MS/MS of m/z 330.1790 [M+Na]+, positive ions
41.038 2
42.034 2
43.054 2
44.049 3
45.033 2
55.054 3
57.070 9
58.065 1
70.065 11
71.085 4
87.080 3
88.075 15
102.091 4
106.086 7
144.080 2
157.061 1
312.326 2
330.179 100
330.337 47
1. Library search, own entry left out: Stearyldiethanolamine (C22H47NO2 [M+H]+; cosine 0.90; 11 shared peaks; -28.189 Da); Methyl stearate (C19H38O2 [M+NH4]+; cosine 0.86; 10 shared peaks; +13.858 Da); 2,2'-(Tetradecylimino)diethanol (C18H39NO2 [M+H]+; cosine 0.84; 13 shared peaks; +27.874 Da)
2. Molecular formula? C16H25N3O3
3. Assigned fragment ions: 102.091 C5H12NO+; 88.075 C4H10NO+; 71.085 C5H11+; 70.065 C4H8N+; 57.070 C4H9+
4. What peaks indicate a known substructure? 57.070 = butyl cation
5. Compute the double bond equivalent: 6
6. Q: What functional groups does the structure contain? amide, methoxy, piperidine
7. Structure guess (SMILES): COCC(C)(C)C(=O)N1CCCC(c2noc(C3CC3)n2)C1
8. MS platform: Orbitrap ID-X, MSn scans merged into one pseudo-MS2
9. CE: NCE 20/40/45/60 merged
